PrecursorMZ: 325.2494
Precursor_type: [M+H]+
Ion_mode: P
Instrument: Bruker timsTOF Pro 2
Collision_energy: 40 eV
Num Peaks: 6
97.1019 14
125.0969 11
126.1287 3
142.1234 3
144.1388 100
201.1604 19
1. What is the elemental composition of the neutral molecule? C18H32N2O3
2. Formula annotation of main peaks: 201.1604 C10H21N2O2+, 144.1388 C8H18NO+, 142.1234 C8H16NO+, 125.0969 C8H13O+, 97.1019 C7H13+
3. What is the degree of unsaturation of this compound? 4
4. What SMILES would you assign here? O=C(CC1CCCCC1)NCC(=O)N1CCC(CCCO)CC1
5. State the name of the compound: 2-cyclohexyl-N-{2-[4-(3-hydroxypropyl)piperidin-1-yl]-2-oxoethyl}acetamide
